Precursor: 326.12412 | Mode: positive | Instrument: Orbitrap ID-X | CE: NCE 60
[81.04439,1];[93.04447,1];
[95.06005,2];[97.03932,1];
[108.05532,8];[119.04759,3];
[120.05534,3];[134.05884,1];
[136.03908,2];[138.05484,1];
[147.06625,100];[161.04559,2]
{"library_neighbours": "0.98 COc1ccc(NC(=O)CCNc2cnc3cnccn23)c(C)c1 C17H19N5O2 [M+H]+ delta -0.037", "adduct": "[M+H]+", "candidate_formulas": "C16H15N5O3 (-2.0 ppm), C15H23Cl2F2N (-2.2 ppm), C16H18ClF2N3 (+3.4 ppm); 24 CHNOPSFCl formulas within 5 ppm", "formula": "C16H15N5O3", "fragments": "147.06625 C7H7N4+, 120.05534 C6H6N3+", "smiles": "O=C(CCNc1cnc2cnccn12)Nc1ccc2c(c1)OCO2", "name": "N-(2H-1,3-BENZODIOXOL-5-YL)-3-({IMIDAZO[1,2-A]PYRAZIN-3-YL}AMINO)PROPANAMIDE"}
